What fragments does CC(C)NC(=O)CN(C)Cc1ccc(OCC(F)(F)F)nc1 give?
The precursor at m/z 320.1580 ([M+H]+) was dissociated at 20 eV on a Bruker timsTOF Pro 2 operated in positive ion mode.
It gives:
190.048 999
320.158 238
233.090 117
129.103 28
Collision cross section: 175.4
